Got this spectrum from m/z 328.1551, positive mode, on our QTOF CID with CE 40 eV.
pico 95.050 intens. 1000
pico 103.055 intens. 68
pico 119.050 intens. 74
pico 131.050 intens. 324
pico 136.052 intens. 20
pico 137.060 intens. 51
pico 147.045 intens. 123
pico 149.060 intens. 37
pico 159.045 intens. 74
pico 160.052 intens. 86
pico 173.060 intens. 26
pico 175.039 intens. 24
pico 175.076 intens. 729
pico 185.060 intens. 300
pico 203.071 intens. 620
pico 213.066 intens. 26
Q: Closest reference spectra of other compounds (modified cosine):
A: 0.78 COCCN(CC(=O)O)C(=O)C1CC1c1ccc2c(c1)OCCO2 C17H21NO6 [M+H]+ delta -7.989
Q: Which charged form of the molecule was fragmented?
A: [M+H]+
Q: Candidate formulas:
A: C19H21NO4 (+2.3 ppm), C10H26N5O3PS (-4.8 ppm), C14H22ClN5O2 (+5.0 ppm), C20H22FNS (+6.5 ppm), C13H30NO2PS2 (+6.9 ppm); 38 CHNOPSFCl formulas within 10 ppm
Q: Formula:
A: C19H21NO4
Q: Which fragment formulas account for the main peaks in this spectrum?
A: 203.071 C12H11O3+, 185.060 C12H9O2+, 175.076 C11H11O2+, 160.052 C10H8O2+, 159.045 C10H7O2+, 147.045 C9H7O2+, 131.050 C9H7O+, 95.050 C6H7O+
Q: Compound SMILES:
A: Cc1ccc(CN(C)C(=O)C2CC2c2ccc3c(c2)OCCO3)o1
